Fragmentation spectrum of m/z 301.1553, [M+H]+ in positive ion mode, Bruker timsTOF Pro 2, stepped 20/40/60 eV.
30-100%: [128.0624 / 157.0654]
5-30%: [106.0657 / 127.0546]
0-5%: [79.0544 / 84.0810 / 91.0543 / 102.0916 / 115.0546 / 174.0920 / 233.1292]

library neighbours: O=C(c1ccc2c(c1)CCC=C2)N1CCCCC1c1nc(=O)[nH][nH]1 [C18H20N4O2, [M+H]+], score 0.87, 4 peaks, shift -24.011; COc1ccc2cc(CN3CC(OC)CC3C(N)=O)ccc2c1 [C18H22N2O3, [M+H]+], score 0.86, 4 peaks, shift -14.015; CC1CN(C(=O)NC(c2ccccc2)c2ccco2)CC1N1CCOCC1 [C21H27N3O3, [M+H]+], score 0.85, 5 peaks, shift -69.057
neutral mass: 300.1474
candidate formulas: C17H20N2O3 (+2.1 ppm), C15H22F2N2S (+2.8 ppm), C9H25ClN6OS (-6.3 ppm), C10H25FN4OS2 (+8.8 ppm); 33 CHNOPSFCl formulas within 10 ppm
formula: C17H20N2O3
smiles: O=C(NCC1(O)CCC1)NC(c1ccccc1)c1ccco1
